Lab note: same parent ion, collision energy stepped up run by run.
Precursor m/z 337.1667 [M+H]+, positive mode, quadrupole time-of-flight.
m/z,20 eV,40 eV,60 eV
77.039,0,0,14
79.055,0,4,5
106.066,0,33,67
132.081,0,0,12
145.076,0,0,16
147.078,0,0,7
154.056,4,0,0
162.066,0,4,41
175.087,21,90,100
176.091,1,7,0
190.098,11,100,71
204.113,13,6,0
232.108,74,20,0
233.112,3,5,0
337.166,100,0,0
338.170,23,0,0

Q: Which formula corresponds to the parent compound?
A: C19H20N4O2
Q: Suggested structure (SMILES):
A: Cc1cc(=O)c(-c2noc(CCNc3ccccc3)n2)c2n1CCC2
Q: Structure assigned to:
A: 5-methyl-8-{5-[2-(phenylamino)ethyl]-1,2,4-oxadiazol-3-yl}-1,2,3,7-tetrahydroindolizin-7-one
